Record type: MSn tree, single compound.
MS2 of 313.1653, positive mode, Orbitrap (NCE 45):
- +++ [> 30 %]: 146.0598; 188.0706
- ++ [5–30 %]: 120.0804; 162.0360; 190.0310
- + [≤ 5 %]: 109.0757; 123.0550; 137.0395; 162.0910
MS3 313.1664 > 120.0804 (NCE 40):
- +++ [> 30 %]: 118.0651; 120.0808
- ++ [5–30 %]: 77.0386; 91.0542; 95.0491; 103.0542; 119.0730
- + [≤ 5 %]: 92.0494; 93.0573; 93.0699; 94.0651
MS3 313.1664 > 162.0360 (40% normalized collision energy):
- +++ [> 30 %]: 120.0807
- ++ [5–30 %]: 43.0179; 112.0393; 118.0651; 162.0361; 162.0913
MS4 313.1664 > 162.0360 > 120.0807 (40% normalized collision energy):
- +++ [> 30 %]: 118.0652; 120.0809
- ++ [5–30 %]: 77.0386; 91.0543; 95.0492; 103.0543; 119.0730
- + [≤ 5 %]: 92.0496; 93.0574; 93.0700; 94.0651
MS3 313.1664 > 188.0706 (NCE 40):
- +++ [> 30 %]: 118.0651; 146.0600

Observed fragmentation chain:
C17H21N4O2+ -(C9H11N3O2)-> C8H10N+
C17H21N4O2+ -(C6H11N3)-> C11H10NO2+
Question: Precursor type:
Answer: [M+H]+
Question: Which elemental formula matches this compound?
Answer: C17H20N4O2
Question: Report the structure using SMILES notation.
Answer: CCc1nn(C)cc1NC(=O)c1ccc2c(c1)CCN2C(C)=O
